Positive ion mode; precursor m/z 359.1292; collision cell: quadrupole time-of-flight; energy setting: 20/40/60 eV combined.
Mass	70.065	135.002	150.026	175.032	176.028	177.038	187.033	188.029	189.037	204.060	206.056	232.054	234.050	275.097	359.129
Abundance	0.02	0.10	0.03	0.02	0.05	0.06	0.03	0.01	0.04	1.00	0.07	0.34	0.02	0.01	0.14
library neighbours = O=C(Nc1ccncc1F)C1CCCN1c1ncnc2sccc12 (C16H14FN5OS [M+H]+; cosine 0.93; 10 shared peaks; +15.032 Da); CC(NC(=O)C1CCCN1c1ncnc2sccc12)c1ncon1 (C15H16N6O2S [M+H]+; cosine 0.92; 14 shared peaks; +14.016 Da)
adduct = [M+H]+
candidate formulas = C11H21F3N6S2 (-0.6 ppm), C16H18N6O2S (+2.0 ppm), C11H18F4N6OS (+5.7 ppm), C14H24ClFO7 (+6.9 ppm), C15H25F3O2S2 (-8.1 ppm); 95 CHNOPSFCl formulas within 10 ppm
formula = C16H18N6O2S
precursor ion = C16H19N6O2S+
diagnostic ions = 70.065 = pyrrolinium (proline/pyrrolidine immonium)
name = N-[1-(3-methyl-1,2,4-oxadiazol-5-yl)ethyl]-1-{thieno[2,3-d]pyrimidin-4-yl}pyrrolidine-2-carboxamide
smiles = Cc1noc(C(C)NC(=O)C2CCCN2c2ncnc3sccc23)n1
